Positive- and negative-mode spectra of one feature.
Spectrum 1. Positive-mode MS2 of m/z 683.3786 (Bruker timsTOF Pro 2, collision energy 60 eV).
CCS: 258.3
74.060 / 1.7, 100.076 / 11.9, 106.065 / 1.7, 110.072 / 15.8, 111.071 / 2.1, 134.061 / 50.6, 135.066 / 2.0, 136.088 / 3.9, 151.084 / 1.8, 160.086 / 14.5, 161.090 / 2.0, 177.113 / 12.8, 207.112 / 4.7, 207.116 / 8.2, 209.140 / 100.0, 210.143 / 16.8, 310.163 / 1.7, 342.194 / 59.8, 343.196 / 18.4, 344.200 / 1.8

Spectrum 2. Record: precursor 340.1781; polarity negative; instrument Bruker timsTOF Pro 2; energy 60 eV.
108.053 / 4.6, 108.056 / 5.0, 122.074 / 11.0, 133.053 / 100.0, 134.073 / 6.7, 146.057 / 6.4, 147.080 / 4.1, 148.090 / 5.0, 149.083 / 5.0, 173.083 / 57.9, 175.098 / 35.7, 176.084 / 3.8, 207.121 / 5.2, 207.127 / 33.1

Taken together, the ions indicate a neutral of 341.1857 from 683.3786 as [2M+H]+; 341.1854 from 340.1781 as [M-H]-.
Question: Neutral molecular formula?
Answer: C18H23N5O2
Question: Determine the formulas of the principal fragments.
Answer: from the [M-H]- precursor, 207.127 C10H15N4O-; 175.098 C9H11N4-; 173.083 C9H9N4-; 133.053 C6H5N4-; 122.074 C6H8N3-
Question: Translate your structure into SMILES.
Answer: COC1CC(c2nc(C3CC3)n[nH]2)N(C(=O)Cc2ccc(C)nc2)C1
